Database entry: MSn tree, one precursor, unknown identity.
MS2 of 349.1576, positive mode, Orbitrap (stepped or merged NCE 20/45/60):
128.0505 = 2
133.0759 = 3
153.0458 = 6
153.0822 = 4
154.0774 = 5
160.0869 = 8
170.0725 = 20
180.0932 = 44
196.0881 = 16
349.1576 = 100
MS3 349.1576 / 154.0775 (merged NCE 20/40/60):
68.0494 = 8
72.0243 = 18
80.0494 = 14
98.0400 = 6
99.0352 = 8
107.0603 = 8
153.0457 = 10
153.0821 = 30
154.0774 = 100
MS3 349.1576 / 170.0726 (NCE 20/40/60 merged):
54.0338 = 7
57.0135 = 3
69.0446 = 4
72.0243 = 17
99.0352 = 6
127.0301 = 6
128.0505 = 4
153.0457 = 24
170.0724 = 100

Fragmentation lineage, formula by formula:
C16H19F2N6O+, minus C9H10FN3O gives C7H9FN3+
C16H19F2N6O+, minus C9H10FN3 gives C7H9FN3O+
adduct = [M+H]+
formula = C16H18F2N6O
smiles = c1(N2CCN(c3ncnc(C4CC4)c3F)CC2)nc(C)c(F)c(=O)[nH]1
